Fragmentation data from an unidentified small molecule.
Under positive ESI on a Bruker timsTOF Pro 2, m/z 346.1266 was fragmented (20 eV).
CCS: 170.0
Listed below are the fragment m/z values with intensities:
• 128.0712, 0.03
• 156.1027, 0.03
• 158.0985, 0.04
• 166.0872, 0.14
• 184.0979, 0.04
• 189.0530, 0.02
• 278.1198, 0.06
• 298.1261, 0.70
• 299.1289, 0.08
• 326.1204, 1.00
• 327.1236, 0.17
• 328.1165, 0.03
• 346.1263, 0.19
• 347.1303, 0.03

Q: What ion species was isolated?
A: [M+H]+
Q: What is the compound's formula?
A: C16H18F3NO4
Q: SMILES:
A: CC(Oc1ccccc1C(F)(F)F)C(=O)N1CCCC(C(=O)O)C1
Q: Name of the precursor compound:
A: 1-{2-[2-(trifluoromethyl)phenoxy]propanoyl}piperidine-3-carboxylic acid
